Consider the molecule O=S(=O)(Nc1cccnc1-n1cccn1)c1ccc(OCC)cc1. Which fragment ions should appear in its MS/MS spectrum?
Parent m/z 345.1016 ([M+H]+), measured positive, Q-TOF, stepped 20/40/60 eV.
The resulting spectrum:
[
mz=109.0294 int=0.129
mz=120.0566 int=0.123
mz=121.0655 int=0.217 (C8H9O+)
mz=133.0643 int=0.238
mz=159.0674 int=0.331 (C8H7N4+)
mz=160.0751 int=0.993
mz=185.0278 int=1.000 (C8H9O3S+)
mz=345.1027 int=0.258 (C16H17N4O3S+)
]
Ion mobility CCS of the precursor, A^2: 175.6
